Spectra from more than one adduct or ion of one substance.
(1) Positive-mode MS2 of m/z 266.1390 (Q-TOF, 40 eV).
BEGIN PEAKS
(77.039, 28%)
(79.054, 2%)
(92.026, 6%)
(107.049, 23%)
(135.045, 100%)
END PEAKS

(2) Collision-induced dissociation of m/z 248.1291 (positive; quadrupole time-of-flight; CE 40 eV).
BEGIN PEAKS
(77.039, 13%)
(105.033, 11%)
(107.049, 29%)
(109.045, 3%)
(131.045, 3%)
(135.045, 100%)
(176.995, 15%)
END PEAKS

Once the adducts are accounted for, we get 265.1317 from 266.1390 as [M+H]+; 265.1324 from 248.1291 as [M+H-H2O]+.
Molecular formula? C14H19NO4. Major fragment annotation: from the [M+H-H2O]+ precursor, 135.045 C8H7O2+; 107.049 C7H7O+; 105.033 C7H5O+; 77.039 C6H5+. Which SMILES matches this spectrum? COc1ccc(C(=O)NC(C(=O)O)C(C)(C)C)cc1.
